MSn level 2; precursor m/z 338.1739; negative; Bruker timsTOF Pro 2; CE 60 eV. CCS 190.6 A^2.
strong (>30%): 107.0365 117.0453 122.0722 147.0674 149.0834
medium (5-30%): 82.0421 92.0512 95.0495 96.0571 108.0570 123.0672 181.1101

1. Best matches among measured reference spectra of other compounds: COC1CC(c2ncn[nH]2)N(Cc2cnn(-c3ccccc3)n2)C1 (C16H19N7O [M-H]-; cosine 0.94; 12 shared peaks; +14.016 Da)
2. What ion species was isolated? [M-H]-
3. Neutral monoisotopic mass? 339.1808
4. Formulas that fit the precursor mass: C17H21N7O (+1.2 ppm), C17H29N3S2 (+2.6 ppm), C11H23F2N7O3 (-5.5 ppm); 33 CHNOPSFCl formulas within 10 ppm
5. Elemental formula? C17H21N7O
6. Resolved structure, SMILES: COC1CC(c2nc(C)n[nH]2)N(Cc2cnn(-c3ccccc3)n2)C1
